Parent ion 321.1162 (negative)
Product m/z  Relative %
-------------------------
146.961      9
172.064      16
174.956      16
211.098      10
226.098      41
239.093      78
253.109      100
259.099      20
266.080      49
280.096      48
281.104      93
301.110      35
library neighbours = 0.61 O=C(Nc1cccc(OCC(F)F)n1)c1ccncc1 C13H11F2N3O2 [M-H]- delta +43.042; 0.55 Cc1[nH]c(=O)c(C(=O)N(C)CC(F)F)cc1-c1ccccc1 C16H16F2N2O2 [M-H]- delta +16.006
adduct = [M-H]-
neutral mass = 322.1241
formula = C15H16F2N4O2
fragments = 301.110 C15H14FN4O2-; 281.104 C15H13N4O2-; 266.080 C14H10N4O2-; 259.099 C13H12FN4O-; 253.109 C14H13N4O-; 239.093 C13H11N4O-; 226.098 C13H12N3O-; 172.064 C10H8N2O-
smiles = CC(=O)Nc1cc(C(=O)Nc2cnn(C)c2C(F)F)ccc1C
instrument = Orbitrap ID-X
collision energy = NCE 30
